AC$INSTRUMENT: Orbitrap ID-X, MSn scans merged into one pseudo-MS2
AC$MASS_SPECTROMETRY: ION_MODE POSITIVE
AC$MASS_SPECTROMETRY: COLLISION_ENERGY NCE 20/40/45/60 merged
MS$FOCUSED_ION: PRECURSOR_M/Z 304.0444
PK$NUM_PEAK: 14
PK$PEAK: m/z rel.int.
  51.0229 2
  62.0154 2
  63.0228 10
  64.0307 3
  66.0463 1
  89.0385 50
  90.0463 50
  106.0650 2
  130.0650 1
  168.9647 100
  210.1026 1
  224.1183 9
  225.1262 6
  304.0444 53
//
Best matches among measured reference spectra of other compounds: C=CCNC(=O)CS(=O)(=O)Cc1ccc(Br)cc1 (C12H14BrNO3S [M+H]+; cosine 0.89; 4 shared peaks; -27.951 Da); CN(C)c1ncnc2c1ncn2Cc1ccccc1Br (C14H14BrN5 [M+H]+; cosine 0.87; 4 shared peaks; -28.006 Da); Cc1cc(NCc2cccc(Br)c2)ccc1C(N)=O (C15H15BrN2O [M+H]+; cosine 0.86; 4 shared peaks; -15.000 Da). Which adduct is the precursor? [M+H]+. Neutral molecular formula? C14H14BrN3. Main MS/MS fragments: 225.1262 C14H15N3+; 224.1183 C14H14N3+; 168.9647 C7H6Br+; 90.0463 C7H6+; 89.0385 C7H5+. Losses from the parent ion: Br (a bromine radical) to 225.1262, BrH (hydrogen bromide) to 224.1183. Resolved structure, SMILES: Brc1ccc(CNc2cc(C3CC3)ncn2)cc1.
